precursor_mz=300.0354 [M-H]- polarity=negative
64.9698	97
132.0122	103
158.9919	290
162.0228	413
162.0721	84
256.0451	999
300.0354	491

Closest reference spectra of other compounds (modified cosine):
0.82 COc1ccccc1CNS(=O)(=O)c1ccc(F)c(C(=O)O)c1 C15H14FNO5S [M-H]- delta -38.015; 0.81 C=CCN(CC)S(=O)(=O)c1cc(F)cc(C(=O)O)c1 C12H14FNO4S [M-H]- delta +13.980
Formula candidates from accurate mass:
C12H12FNO5S (+2.2 ppm), C13H14ClFNO2P (-2.6 ppm), C9H17Cl2N3O2S (+2.7 ppm), C8H11F3N3O4P (-4.2 ppm); 25 CHNOPSFCl formulas within 5 ppm
Based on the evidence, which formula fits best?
C12H12FNO5S
Can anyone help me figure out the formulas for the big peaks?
256.0451 C11H11FNO3S-; 162.0228 C5H8NO3S-; 158.9919 C6H4FO2S-; 132.0122 C4H6NO2S-; 64.9698 HO2S-
Determine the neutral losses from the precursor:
CO2 (carbon dioxide) to 256.0451
2D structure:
O=C(O)c1cc(F)cc(S(=O)(=O)N2CCOC3CC32)c1
Which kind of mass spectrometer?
Orbitrap ID-X
Collision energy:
20% (normalized)
